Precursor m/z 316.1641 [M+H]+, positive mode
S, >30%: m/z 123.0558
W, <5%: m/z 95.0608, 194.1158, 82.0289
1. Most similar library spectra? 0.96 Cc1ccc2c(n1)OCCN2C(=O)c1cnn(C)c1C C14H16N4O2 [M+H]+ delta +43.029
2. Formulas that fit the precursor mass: C17H24ClF2N (+0.9 ppm), C15H20F3N3O (+3.1 ppm), C10H27ClN5O2P (-7.2 ppm); 32 CHNOPSFCl formulas within 10 ppm
3. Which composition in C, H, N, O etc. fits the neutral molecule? C15H20F3N3O
4. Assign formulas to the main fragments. 194.1158 C9H15F3N+; 123.0558 C6H7N2O+; 95.0608 C5H7N2+
5. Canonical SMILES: Cc1nc(C(=O)N2CCC(C(F)(F)F)C3(CCC3)C2)c(C)[nH]1
6. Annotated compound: 6-(2,5-dimethyl-1H-imidazole-4-carbonyl)-9-(trifluoromethyl)-6-azaspiro[3.5]nonane
7. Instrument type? Bruker timsTOF Pro 2
8. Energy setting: 40 eV
9. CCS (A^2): 172.0
